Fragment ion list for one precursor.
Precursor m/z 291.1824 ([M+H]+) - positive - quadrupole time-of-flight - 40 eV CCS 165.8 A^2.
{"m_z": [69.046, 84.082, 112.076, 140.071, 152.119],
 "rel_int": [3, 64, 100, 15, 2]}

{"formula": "C15H22N4O2", "smiles": "O=C1CCCCN1CC(=O)N1CCCCC1c1ncc[nH]1"}
